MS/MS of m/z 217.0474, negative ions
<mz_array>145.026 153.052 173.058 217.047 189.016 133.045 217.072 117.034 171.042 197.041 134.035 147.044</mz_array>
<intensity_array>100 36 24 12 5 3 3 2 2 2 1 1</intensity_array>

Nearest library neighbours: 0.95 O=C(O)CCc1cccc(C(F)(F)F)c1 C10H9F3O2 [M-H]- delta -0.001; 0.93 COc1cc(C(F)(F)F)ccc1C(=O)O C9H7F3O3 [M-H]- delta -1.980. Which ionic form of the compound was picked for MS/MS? [M-H]-. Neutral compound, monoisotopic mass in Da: 218.0555. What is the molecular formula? C10H9F3O2. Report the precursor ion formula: C10H8F3O2-. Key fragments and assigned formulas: 173.058 C9H8F3-; 153.052 C9H7F2-; 145.026 C7H4F3-; 133.045 C9H6F-. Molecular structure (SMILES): O=C(O)CCc1ccc(C(F)(F)F)cc1. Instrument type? Orbitrap ID-X. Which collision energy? NCE 30.
